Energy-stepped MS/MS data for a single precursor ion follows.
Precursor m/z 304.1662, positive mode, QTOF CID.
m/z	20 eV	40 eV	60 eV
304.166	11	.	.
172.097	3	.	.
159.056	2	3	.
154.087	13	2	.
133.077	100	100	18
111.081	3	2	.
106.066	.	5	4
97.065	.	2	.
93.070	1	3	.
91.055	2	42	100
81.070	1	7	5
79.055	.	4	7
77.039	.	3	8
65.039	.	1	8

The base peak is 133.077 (C8H9N2+) when the collision energy is low and 91.055 (C7H7+) when it is high.
Fragmented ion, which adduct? [M+H]+. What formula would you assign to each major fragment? 133.077 C8H9N2+; 91.055 C7H7+. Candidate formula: C16H21N3O3. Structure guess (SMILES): Cc1ccc(-c2noc(NCC3(CCO)CCOC3)n2)cc1.
